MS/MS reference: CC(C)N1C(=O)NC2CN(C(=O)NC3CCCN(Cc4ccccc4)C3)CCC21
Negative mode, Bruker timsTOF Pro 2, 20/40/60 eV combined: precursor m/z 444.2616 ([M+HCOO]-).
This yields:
mass;norm. int.
182.130;1.00
260.135;0.03
398.254;0.54
